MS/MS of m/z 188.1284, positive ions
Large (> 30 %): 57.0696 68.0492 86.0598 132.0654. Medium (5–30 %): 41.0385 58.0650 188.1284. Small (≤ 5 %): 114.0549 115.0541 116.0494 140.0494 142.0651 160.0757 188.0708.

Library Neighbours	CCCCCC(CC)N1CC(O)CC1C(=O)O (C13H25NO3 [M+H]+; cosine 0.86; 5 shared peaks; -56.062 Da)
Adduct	[M+H]+
Formula	C9H17NO3
Name	H-Hyp(tBu)-OH
Smiles	CC(C)(C)OC1CNC(C(=O)O)C1
Instrument	Orbitrap ID-X, MSn scans merged into one pseudo-MS2
Collision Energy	NCE 15/20/30/40/60 merged
